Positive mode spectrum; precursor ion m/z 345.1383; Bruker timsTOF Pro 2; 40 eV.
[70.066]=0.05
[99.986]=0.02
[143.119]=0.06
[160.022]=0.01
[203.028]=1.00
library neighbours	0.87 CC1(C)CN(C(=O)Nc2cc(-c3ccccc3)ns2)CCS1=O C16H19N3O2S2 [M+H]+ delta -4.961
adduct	[M+H]+
neutral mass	344.1307
candidate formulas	C17H20N4O2S (+0.9 ppm), C16H25Cl2F3 (+7.2 ppm), C17H17FN4O3 (+7.4 ppm); 72 CHNOPSFCl formulas within 10 ppm
formula	C17H20N4O2S
smiles	CN(C)C(=O)C1CCCN1C(=O)Nc1cc(-c2ccccc2)ns1
name	N2,N2-dimethyl-N1-(3-phenyl-1,2-thiazol-5-yl)pyrrolidine-1,2-dicarboxamide
